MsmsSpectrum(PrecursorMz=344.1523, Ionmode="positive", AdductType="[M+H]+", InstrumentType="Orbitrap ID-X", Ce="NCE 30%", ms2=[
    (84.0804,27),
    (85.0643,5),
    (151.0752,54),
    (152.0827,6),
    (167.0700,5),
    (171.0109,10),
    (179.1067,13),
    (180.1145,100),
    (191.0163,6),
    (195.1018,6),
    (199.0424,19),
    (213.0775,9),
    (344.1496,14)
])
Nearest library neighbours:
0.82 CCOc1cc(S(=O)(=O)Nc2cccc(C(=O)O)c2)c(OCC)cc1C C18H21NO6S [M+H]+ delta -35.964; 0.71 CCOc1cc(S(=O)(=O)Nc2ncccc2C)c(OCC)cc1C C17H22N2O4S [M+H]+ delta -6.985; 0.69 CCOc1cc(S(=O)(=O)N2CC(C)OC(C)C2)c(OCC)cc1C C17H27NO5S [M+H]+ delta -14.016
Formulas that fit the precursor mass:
C16H25NO5S (-0.9 ppm), C11H24Cl2FN7 (-1.2 ppm), C14H19F2N5O3 (-1.7 ppm), C17H26FNOS2 (+3.0 ppm); 24 CHNOPSFCl formulas within 5 ppm
What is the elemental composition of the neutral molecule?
C16H25NO5S
Precursor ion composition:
C16H26NO5S+
Product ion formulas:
199.0424 C9H11O3S+, 180.1145 C11H16O2+, 179.1067 C11H15O2+, 152.0827 C9H12O2+, 151.0752 C9H11O2+, 85.0643 C5H9O+, 84.0804 C5H10N+
Neutral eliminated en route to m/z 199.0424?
C7H15NO2
What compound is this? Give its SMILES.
CCOc1cc(S(=O)(=O)NCC2CCCO2)c(OCC)cc1C
Compound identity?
2,5-diethoxy-4-methyl-N-[(oxolan-2-yl)methyl]benzene-1-sulfonamide
